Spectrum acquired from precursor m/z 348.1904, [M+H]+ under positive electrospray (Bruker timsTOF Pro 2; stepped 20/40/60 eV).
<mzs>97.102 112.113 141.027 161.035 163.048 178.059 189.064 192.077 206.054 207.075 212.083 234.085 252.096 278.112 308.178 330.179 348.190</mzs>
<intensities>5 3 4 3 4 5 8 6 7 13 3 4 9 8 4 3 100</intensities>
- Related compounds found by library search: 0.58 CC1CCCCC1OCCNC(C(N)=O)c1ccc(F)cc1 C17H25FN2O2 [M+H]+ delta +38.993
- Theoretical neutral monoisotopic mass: 347.1821
- Which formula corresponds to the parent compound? C16H24F3N3O2
- Which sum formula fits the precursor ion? C16H25F3N3O2+
- Propose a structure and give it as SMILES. CC1CCCC(C)N1C(=O)Cn1cc(CCCO)c(C(F)(F)F)n1
